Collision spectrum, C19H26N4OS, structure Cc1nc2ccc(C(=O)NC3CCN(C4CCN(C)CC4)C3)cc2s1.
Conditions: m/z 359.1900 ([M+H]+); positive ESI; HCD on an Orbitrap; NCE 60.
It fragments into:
**intense [over 30%]** 98.096 [C6H12N+]	70.065 [C4H8N+]	55.054 [C4H7+]
**moderate [5 to 30%]** 96.080 [C6H10N+]	44.049 [C2H6N+]
**faint [up to 5%]** 176.016 [C9H6NOS+]	83.073 [C5H9N+]	69.070 [C5H9+]	42.034 [C2H4N+]
